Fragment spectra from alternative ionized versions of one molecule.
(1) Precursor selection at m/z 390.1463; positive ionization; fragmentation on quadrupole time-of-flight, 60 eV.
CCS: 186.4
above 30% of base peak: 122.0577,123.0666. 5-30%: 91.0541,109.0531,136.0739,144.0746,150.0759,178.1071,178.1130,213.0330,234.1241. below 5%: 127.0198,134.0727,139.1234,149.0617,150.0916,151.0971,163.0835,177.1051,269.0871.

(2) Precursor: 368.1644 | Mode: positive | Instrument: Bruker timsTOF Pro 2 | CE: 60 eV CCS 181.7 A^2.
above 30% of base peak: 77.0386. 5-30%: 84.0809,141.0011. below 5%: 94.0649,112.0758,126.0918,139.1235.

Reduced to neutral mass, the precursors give 367.1571 from 390.1463 as [M+Na]+, 367.1571 from 368.1644 as [M+H]+.
Q: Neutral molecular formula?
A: C17H25N3O4S
Q: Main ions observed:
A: from the [M+H]+ precursor, 141.0011 C6H5O2S+, 112.0758 C6H10NO+, 84.0809 C5H10N+, 77.0386 C6H5+
Q: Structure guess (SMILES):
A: CCNC(=O)C1CCCN(C(=O)CN(C)S(=O)(=O)c2ccccc2)C1
